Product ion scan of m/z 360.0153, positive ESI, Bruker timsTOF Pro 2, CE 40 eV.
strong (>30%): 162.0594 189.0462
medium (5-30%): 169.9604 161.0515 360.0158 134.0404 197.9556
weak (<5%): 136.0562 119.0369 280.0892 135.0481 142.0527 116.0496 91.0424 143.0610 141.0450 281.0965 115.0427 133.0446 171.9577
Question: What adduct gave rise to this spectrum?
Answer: [M+H]+
Question: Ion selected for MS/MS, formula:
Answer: C16H12BrFN3O+
Question: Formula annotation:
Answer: C16H11BrFN3O
Question: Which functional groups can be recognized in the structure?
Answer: amide; benzene ring; pyrazole; aryl fluoride; aryl bromide
Question: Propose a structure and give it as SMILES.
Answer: O=C(Nc1ccccc1Br)c1ccc(-n2cccn2)c(F)c1
